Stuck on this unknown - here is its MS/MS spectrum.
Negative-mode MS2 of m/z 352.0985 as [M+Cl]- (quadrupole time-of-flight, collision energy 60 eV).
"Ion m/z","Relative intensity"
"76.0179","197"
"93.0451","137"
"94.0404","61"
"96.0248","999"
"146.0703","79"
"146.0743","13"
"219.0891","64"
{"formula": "C15H16FN5O2", "smiles": "O=C(NC1CCOCC1Nc1ccncn1)c1ccncc1F"}
